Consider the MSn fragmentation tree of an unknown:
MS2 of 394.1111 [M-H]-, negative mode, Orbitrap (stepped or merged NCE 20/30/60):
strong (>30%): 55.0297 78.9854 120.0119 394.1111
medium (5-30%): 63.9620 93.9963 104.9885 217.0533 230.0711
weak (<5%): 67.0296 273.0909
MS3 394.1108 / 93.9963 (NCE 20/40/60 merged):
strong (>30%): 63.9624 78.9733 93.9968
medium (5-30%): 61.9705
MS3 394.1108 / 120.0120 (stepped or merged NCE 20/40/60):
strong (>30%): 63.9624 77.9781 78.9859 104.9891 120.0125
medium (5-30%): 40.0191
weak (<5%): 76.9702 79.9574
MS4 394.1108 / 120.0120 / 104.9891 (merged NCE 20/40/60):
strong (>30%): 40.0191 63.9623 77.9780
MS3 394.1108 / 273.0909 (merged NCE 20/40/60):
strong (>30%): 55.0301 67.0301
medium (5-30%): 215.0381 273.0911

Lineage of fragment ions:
C17H21ClN5O2S-, minus C16H17ClN4 gives CH4NO2S-
C17H21ClN5O2S-, minus C14H15ClN4 gives C3H6NO2S-, minus CH3 gives C2H3NO2S-
C17H21ClN5O2S-, minus C3H7NO2S gives C14H14ClN4-
Give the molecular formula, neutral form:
C17H22ClN5O2S
Inferred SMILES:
CC(NS(C)(=O)=O)c1nnc(N2CC=C(c3cccc(Cl)c3)CC2)n1C
